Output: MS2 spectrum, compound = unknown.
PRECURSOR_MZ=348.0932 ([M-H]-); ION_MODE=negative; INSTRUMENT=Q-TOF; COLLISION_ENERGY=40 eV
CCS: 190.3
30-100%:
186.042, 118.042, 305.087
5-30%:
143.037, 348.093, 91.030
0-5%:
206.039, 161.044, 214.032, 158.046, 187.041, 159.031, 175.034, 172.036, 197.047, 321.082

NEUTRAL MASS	349.0997
PRECURSOR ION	C18H14N5OS-
FRAGMENTS	143.037 C7H3N4-, 118.042 C6H4N3-
FORMULA	C18H15N5OS
RDBE	14
GROUPS	amide; benzene ring; pyridine; thiazole
SMILES	Cc1sc(NC(=O)c2ccc3nncn3c2)nc1Cc1ccccc1
